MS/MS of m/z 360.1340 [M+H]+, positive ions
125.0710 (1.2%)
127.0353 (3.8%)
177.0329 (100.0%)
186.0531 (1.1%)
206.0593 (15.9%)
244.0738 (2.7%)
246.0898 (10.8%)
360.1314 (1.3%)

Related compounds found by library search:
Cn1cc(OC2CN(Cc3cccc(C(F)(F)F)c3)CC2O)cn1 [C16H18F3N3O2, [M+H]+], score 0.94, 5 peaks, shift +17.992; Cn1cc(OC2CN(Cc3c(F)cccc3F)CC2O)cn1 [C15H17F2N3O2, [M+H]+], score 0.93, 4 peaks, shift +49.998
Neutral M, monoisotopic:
359.1257
Which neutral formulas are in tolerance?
C17H21F3NO2P (+1.5 ppm), C14H22F4NO3P (-1.7 ppm), C15H31Cl2NS2 (-2.2 ppm), C16H17F4N3O2 (+2.9 ppm), C12H24F2N3O3PS (+6.5 ppm); 81 CHNOPSFCl formulas within 10 ppm
Which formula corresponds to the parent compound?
C16H17F4N3O2
Main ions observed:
246.0898 C12H12F4N+; 206.0593 C9H8F4N+; 127.0353 C7H5F2+
Any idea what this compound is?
(3R,4R)-1-{[4-fluoro-2-(trifluoromethyl)phenyl]methyl}-4-[(1-methyl-1H-pyrazol-4-yl)oxy]pyrrolidin-3-ol
Inferred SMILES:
Cn1cc(OC2CN(Cc3ccc(F)cc3C(F)(F)F)CC2O)cn1
Instrument:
Bruker timsTOF Pro 2
CE:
40 eV
CCS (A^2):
177.7
